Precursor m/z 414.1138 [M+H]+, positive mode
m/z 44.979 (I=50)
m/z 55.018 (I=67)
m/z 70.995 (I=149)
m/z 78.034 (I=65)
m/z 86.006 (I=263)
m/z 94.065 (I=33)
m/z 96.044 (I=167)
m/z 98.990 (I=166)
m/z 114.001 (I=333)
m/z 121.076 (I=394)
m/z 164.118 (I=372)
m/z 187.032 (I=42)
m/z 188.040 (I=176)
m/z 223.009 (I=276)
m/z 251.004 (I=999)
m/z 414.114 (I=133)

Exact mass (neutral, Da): 413.1077
Anyone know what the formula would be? C20H20ClN5OS
Parent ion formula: C20H21ClN5OS+
Give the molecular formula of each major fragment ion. 251.004 C11H8ClN2OS+, 223.009 C10H8ClN2S+, 188.040 C10H8N2S+, 164.118 C9H14N3+, 121.076 C7H9N2+, 96.044 C5H6NO+, 86.006 C3H4NS+, 55.018 C3H3O+
Give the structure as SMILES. O=C(Cc1csc(Nc2cccc(Cl)c2)n1)N1CCN(c2ccccn2)CC1
Instrument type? Orbitrap ID-X, MSn scans merged into one pseudo-MS2
CE: merged NCE 20/30/40/60
